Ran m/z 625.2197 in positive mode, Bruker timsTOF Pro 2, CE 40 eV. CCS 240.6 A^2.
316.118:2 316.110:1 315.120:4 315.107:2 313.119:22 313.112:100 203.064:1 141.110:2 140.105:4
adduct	[2M+H]+
neutral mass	312.1056
formula	C13H17FN4O2S
smiles	Cc1cc(S(=O)(=O)Nc2nc(C(C)C)nn2C)ccc1F
